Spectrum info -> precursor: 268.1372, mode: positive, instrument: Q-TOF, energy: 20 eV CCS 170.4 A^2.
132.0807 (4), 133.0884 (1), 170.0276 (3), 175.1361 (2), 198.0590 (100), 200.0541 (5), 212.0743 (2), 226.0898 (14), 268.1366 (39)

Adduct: [M+H-H2O]+
Formula: C14H23NO3S
Rdbe: 4
Groups: sulfone, alcohol, aniline nitrogen, benzene ring
Smiles: CCS(=O)(=O)c1ccc(NCC(C)(O)C(C)C)cc1
